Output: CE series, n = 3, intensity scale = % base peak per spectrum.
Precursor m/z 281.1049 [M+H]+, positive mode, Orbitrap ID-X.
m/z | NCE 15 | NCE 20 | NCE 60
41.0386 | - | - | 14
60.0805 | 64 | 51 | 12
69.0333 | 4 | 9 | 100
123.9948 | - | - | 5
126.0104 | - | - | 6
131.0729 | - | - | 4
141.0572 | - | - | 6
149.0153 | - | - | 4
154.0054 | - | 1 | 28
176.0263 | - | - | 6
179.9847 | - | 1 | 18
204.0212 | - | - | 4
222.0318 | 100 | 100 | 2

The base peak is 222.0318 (C11H9ClNO2+) when the collision energy is low and 69.0333 (C4H5O+) when it is high.
Q: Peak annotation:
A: 222.0318 C11H9ClNO2+; 179.9847 C8H3ClNO2+; 154.0054 C7H5ClNO+; 69.0333 C4H5O+; 60.0805 C3H10N+; 41.0386 C3H5+
Q: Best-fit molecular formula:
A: C14H17ClN2O2
Q: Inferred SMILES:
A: c1(Cl)ccc(C(=O)NC(C)C)c(NC(=O)C2CC2)c1
Q: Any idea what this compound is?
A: 4-chloro-2-cyclopropaneamido-N-(propan-2-yl)benzamide
